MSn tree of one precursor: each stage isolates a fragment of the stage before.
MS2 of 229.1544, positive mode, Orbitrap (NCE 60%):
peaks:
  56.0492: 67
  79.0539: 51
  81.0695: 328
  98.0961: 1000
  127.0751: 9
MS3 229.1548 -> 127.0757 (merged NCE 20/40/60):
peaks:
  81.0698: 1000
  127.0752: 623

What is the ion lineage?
C11H21N2O3+ -(C4H10N2O)-> C7H11O2+
adduct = [M+H]+
formula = C11H20N2O3
smiles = CC(C)NC(=O)NC1(C(=O)O)CCCCC1
